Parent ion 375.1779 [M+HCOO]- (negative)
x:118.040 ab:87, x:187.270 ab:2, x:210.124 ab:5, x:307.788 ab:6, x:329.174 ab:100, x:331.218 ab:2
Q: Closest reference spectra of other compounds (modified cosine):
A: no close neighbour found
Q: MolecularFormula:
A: C16H22N6O2
Q: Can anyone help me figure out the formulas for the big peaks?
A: 329.174 C16H21N6O2-, 210.124 C10H16N3O2-, 118.040 C6H4N3-
Q: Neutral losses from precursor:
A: CH2O2 (formic acid from the adduct) to 329.174
Q: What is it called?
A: N-{1-[(dimethylcarbamoyl)methyl]piperidin-4-yl}pyrazolo[1,5-a]pyrazine-3-carboxamide
Q: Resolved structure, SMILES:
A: CN(C)C(=O)CN1CCC(NC(=O)c2cnn3ccncc23)CC1
Q: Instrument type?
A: Bruker timsTOF Pro 2
Q: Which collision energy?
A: stepped 20/40/60 eV
Q: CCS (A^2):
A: 195.1
